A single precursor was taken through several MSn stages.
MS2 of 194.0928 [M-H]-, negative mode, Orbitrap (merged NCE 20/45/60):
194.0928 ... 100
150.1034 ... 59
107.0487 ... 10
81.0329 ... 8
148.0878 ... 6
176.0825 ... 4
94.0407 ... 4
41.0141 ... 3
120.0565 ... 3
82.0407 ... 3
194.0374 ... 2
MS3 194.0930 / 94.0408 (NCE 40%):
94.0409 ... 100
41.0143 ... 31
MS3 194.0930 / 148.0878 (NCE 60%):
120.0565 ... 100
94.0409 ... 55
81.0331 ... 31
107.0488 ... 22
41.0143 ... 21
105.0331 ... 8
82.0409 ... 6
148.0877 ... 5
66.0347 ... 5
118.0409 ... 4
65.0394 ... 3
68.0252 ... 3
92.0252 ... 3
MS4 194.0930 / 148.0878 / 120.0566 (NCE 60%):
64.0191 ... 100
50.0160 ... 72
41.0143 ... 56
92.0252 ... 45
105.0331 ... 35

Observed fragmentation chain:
C9H12N3O2-, minus C5H8O2 gives C4H4N3-
C9H12N3O2-, minus CH2O2 gives C8H10N3-, minus C2H4 gives C6H6N3-
Formula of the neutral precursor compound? C9H13N3O2
Translate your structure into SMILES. O=C(O)C1CCC(c2ncn[nH]2)CC1
